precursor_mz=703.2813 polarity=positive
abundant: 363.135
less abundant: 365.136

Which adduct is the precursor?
[2M+Na]+
What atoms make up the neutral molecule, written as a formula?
C16H24N2O4S
Count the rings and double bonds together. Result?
6
Instrument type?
Bruker timsTOF Pro 2
Collision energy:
40 eV
CCS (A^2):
259.3
